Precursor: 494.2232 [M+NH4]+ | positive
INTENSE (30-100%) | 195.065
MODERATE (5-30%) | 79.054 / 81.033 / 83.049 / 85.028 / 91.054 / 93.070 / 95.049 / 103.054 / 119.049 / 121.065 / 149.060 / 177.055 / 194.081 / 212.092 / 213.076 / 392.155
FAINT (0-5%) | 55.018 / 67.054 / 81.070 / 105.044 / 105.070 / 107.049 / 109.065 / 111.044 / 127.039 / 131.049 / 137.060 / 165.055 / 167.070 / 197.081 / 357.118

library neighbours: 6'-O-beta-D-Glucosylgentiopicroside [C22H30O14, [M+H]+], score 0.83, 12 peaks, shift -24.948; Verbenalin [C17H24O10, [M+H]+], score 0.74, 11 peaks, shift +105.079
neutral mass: 476.1894
formula: C21H32O12
precursor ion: C21H36NO12+
class: Organooxygen compounds / Carbohydrates and carbohydrate conjugates
np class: Terpenoids / Monoterpenoids
smiles: CC(C)CC(=O)OC1OC=C(COC2OC(CO)C(O)C(O)C2O)C2C3OC3C(O)(CO)C12
name: Kanokoside A
reported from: Valeriana officinalis, Valeriana fauriei
instrument: Orbitrap ID-X
collision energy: stepped or merged NCE 15/20/60
